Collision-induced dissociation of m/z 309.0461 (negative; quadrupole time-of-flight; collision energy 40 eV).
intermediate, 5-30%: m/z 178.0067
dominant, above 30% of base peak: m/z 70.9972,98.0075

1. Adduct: [M-H]-
2. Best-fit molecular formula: C14H15ClN2O2S
3. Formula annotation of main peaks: 178.0067 C9H5ClNO-, 98.0075 C4H4NS-
4. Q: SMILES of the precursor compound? COCC(NC(=O)c1scnc1C)c1ccc(Cl)cc1
